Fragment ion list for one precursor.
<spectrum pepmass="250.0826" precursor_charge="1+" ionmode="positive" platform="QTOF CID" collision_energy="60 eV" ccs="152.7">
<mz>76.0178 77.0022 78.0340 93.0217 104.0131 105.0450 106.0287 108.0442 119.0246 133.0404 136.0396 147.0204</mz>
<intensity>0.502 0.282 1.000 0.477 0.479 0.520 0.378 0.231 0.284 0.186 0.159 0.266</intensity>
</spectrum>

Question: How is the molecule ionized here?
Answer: [M+H]+
Question: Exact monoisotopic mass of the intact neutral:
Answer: 249.0750
Question: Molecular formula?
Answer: C11H11N3O4
Question: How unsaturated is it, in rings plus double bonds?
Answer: 8
Question: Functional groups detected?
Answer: ester; methoxy; pyridine; pyrimidine
Question: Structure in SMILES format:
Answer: COC(=O)c1cnc2c(c1)c(=O)n(C)c(=O)n2C
Question: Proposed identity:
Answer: methyl 1,3-dimethyl-2,4-dioxo-1H,2H,3H,4H-pyrido[2,3-d]pyrimidine-6-carboxylate
